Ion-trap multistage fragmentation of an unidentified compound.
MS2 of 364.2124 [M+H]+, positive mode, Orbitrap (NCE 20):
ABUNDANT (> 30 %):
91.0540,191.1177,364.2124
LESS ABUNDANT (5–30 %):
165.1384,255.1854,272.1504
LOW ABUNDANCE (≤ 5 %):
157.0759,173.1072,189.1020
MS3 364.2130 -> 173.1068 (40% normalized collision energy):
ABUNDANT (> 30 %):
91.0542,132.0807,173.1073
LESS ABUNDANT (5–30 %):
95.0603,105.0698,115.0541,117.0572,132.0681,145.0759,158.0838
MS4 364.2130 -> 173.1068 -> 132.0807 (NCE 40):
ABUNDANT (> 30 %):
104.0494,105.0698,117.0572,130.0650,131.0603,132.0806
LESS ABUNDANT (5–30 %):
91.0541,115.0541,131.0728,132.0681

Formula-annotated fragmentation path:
C21H26N5O+ -(C10H13N3O)-> C11H13N2+ -(C2H3N)-> C9H10N+
formula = C21H25N5O
smiles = Cn1cc(C(=O)Nc2cnn(Cc3ccccc3)c2)c(C2CCCCC2)n1
